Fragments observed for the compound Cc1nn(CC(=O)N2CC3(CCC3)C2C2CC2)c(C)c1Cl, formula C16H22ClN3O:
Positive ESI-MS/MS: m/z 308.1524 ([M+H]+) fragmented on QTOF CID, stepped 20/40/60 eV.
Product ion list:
67.0552:76[C5H7+] 77.0395:587[C6H5+] 79.0550:770[C6H7+] 91.0550:235[C7H7+] 93.0707:846[C7H9+] 102.0112:52 116.0269:64 121.1017:778[C9H13+] 143.0375:999[C6H8ClN2+] 188.0589:289[C7H11ClN3O+] 200.0590:208[C8H11ClN3O+] 308.1527:100[C16H23ClN3O+]
